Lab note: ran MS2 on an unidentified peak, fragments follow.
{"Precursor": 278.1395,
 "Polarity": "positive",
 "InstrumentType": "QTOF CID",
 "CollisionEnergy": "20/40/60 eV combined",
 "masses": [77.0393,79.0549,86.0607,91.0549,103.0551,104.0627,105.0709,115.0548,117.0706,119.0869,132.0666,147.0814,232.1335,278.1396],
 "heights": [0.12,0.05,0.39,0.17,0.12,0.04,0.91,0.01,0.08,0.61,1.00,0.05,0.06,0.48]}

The [M+H]+ assignment implies a neutral mass of 278.1395 - 1.0073 = 277.1322 Da.
Candidates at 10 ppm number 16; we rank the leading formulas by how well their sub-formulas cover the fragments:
C15H19NO4 +2.9 ppm, 100%
C8H16FN7O3 +8.5 ppm, 97%
C9H20N5O3P +6.7 ppm, 94%
C13H16FN5O -6.0 ppm, 72%
Of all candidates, C15H19NO4 explains the product ions best (+2.9 ppm, RDBE 7).
Reading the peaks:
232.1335 C14H18NO2+, loss of formic acid (or H2O + CO) (CH2O2)
132.0666 C5H10NO3+, loss of C10H10O
119.0869 C9H11+, loss of C6H9NO4
117.0706 C9H9+, loss of C6H11NO4
105.0709 C8H9+, loss of C7H11NO4
103.0551 C8H7+, loss of C7H13NO4
91.0549 C7H7+, loss of C8H13NO4; benzyl/tropylium
86.0607 C4H8NO+, loss of C11H12O3
77.0393 C6H5+, loss of C9H15NO4; phenyl
Identified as 4-[3-(2-methylphenyl)propanoyl]morpholine-2-carboxylic acid (C15H19NO4); SMILES: Cc1ccccc1CCC(=O)N1CCOC(C(=O)O)C1
